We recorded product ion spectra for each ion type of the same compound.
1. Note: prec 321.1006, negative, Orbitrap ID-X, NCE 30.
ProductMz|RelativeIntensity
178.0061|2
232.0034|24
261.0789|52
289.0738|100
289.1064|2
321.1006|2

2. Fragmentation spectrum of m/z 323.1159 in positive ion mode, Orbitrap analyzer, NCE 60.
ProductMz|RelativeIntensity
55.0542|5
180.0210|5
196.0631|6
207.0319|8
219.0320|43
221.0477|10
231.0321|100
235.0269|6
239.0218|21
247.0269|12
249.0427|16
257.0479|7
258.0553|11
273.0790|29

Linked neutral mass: 322.1079 from 321.1006 as [M-H]-; 322.1086 from 323.1159 as [M+H]+
What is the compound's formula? C16H19ClN2O3. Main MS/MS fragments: from the [M-H]- precursor, 289.0738 C15H14ClN2O2-, 261.0789 C14H14ClN2O-. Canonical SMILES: COC(=O)c1c(NCCC(C)C)c2cccc(Cl)c2[nH]c1=O. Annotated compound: METHYL 8-CHLORO-4-[(3-METHYLBUTYL)AMINO]-2-OXO-1,2-DIHYDROQUINOLINE-3-CARBOXYLATE.
